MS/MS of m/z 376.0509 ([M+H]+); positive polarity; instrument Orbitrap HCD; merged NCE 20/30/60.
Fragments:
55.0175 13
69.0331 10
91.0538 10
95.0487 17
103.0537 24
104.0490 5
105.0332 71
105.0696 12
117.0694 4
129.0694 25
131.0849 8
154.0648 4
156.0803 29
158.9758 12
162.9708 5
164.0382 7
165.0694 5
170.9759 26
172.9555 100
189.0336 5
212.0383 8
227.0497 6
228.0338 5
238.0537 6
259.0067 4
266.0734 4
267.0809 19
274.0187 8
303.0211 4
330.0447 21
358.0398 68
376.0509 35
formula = C19H15Cl2NO3
smiles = O=C(O)CCCc1nc(-c2ccc(Cl)c(Cl)c2)c(-c2ccccc2)o1
